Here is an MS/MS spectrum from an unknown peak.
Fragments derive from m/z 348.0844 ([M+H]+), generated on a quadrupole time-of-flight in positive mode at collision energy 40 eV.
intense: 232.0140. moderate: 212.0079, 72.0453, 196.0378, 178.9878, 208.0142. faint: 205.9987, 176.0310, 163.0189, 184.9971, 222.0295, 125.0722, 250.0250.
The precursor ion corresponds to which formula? C13H14ClF3N5O+. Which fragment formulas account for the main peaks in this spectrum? 178.9878 C7H3ClF3+, 72.0453 C3H6NO+. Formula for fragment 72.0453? C3H6NO+. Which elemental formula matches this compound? C13H13ClF3N5O. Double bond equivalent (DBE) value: 8. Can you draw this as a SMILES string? CN(C)C(=O)NCc1cn(-c2cc(C(F)(F)F)ccc2Cl)nn1.
